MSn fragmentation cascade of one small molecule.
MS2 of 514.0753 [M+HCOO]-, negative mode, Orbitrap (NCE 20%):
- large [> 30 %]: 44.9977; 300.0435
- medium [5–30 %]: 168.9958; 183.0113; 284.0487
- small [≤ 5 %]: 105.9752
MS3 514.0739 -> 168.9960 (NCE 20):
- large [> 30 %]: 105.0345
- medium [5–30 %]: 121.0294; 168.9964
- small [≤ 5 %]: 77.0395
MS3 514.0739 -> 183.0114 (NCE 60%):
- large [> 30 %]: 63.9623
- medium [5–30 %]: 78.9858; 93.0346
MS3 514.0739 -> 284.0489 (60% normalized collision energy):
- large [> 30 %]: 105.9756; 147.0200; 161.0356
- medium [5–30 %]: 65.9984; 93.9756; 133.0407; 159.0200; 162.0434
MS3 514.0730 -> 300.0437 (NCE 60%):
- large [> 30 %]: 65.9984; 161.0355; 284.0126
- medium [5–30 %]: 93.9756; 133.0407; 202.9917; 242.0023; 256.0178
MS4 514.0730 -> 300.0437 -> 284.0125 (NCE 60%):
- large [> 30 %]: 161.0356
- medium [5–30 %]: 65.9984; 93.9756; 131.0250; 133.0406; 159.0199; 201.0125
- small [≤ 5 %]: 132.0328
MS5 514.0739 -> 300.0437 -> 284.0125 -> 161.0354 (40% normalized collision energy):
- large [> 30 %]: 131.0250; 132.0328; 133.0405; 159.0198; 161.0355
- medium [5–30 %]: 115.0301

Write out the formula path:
C23H20N3O7S2- -(C16H15N3O4S)-> C7H5O3S-
C23H20N3O7S2- -(C15H13N3O4S)-> C8H7O3S-
C23H20N3O7S2- -(C9H10O5S)-> C14H10N3O2S-
C23H20N3O7S2- -(C9H10O4S)-> C14H10N3O3S- -(CH4)-> C13H6N3O3S- -(C5HNOS)-> C8H5N2O2-
Question: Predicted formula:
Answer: C22H19N3O5S2
Question: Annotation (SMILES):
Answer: COc1cc2ncn(-c3cc(OCc4ccccc4S(C)(=O)=O)c(C#N)s3)c2cc1OC
